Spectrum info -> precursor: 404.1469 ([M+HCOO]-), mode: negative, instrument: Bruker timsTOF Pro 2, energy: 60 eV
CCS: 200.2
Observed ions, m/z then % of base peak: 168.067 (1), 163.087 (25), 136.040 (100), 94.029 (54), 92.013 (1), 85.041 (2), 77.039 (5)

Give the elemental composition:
C18H21N3O5
Proposed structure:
COC(=O)c1cc(CNC(=O)NCCNC(=O)c2ccccc2)oc1C
